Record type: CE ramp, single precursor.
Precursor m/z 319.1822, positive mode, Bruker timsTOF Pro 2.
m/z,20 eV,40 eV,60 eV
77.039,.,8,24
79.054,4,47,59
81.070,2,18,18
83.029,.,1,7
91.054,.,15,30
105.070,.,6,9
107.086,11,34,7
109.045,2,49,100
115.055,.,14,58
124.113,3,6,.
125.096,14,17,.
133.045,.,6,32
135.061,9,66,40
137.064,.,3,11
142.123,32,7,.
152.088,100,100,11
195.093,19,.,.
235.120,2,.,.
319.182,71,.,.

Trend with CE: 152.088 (C9H11FN+) dominant early, 109.045 (C7H6F+) dominant late.
adduct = [M+H]+
formula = C18H23FN2O2
smiles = O=C(NC1CC1c1cccc(F)c1)NC1CCCC2OCCC12
